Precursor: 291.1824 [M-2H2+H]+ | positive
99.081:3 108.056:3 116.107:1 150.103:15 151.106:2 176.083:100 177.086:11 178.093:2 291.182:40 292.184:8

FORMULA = C15H26N4O2
SMILES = Cc1cc(NC(=O)C(NC2CCOCC2)C(C)C)n(C)n1
INSTRUMENT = Bruker timsTOF Pro 2
COLLISION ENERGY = 20 eV
CCS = 180.8
